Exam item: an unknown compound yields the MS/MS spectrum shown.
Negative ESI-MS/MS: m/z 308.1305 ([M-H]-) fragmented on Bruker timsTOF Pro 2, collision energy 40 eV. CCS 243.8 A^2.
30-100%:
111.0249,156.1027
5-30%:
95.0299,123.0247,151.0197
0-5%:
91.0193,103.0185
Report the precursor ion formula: C16H19FNO4-
Major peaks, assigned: 156.1027 C8H14NO2-; 151.0197 C8H4FO2-; 111.0249 C6H4FO-
Candidate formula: C16H20FNO4
Any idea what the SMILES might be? O=C(O)CCC1CCCN(C(=O)COc2ccc(F)cc2)C1
